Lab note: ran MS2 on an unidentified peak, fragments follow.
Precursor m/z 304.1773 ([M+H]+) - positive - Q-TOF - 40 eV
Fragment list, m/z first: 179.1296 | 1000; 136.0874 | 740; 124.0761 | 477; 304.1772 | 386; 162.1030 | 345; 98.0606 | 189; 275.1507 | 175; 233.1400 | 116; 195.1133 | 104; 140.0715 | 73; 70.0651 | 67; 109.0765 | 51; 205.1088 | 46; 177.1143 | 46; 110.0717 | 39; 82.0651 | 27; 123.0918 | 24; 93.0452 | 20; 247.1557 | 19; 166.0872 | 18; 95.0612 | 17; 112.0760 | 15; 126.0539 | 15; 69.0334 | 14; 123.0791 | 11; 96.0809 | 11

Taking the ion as [M+H]+, the neutral mass is 304.1773 - 1.0073 = 303.1700 Da.
10 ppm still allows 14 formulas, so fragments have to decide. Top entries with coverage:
C15H21N5O2 +1.6 ppm, 91%
C12H22FN5O3 -2.1 ppm, 72%
C12H25N5O2S -9.5 ppm, 71%
C13H20F3N5 +9.7 ppm, 64%
Selected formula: C15H21N5O2 (error +1.6 ppm, RDBE 8).
Fragment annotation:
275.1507 C14H19N4O2+, loss of CH3N
233.1400 C12H17N4O+, loss of C3H5NO
195.1133 C10H15N2O2+, loss of C5H7N3
179.1296 C9H15N4+, loss of C6H7NO2
162.1030 C9H12N3+, loss of C6H10N2O2
140.0715 C7H10NO2+, loss of C8H12N4
136.0874 C7H10N3+, loss of C8H12N2O2
124.0761 C7H10NO+, loss of C8H12N4O
98.0606 C5H8NO+, loss of C10H14N4O
Which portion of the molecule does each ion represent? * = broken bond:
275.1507 *C(=O)CCC(*)C(=O)N1CCN(c2ccnc(C)n2)CC1
195.1133 *CCN(CC*)C(=O)C1CCC(=O)NC1
179.1296 *N1CCN(c2ccnc(C)n2)CC1
162.1030 *CCN(CC*)c1ccnc(C)n1
In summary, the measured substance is Cc1nccc(N2CCN(C(=O)C3CCC(=O)NC3)CC2)n1, of composition C15H21N5O2.
